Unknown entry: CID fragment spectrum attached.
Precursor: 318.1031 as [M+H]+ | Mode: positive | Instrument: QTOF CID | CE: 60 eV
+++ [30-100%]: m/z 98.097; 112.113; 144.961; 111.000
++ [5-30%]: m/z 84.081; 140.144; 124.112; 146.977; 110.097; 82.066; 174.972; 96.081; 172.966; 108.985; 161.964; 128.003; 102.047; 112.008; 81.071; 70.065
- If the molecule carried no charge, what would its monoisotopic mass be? 317.0949
- Precursor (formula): C15H22Cl2NO2+
- What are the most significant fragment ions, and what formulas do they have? 144.961 C6H3Cl2+, 112.113 C7H14N+, 111.000 C6H4Cl+, 98.097 C6H12N+, 84.081 C5H10N+
- What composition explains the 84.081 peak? C5H10N+
- Which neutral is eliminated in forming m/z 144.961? C9H19NO2
- Characteristic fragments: 84.081 = tetrahydropyridinium (piperidine type)
- Deduce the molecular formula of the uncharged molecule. C15H21Cl2NO2
- How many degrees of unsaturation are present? 5
- Structural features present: alcohol; tertiary amine; benzene ring; piperidine; aryl chloride
- Connectivity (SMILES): CC1CCCCN1CC(O)COc1cc(Cl)ccc1Cl
